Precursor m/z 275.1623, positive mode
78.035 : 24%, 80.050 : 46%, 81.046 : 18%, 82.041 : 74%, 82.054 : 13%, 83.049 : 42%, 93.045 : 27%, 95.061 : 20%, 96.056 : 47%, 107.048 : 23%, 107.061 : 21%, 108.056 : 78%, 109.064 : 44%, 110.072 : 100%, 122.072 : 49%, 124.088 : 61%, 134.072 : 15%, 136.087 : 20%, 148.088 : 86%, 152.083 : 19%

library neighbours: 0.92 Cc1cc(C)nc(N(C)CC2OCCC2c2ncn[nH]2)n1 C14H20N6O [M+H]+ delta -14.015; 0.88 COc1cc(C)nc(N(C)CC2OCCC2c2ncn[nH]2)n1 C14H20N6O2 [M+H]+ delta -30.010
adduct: [M+H]+
formula: C13H18N6O
fragments: 148.088 C8H10N3+; 124.088 C6H10N3+; 110.072 C5H8N3+; 108.056 C5H6N3+; 82.041 C3H4N3+
smiles: Cc1ccnc(N(C)CC2OCCC2c2ncn[nH]2)n1
instrument: Bruker timsTOF Pro 2
collision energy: 60 eV
ccs: 160.5
